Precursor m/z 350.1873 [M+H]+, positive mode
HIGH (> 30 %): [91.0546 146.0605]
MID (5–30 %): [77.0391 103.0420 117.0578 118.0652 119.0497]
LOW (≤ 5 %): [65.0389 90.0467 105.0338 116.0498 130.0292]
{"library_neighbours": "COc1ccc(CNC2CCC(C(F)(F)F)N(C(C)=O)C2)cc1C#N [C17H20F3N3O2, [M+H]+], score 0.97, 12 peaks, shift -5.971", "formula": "C21H23N3O2", "fragments": "146.0605 C9H8NO+, 119.0497 C8H7O+, 91.0546 C7H7+", "smiles": "C(#N)c1cc(CNC2CCN(C(=O)Cc3ccccc3)C2)ccc1OC", "instrument": "Bruker timsTOF Pro 2", "collision_energy": "60 eV", "ccs": "181.6"}
